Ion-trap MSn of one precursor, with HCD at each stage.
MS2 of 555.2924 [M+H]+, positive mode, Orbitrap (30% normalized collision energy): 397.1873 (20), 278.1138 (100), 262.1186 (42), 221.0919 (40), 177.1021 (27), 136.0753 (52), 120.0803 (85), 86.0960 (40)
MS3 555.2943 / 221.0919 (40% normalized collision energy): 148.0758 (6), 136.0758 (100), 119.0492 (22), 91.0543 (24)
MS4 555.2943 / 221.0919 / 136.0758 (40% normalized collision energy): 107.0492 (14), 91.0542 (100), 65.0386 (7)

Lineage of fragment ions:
C28H39N6O6+, minus C17H26N4O3 gives C11H13N2O3+, minus C3H3NO2 gives C8H10NO+
- Formula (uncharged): C28H38N6O6
- In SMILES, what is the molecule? CC(C)CC(NC(=O)C(Cc1ccccc1)NC(=O)CNC(=O)CNC(=O)C(N)Cc1ccc(O)cc1)C(N)=O
- Known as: Leu-Enkephalin amide
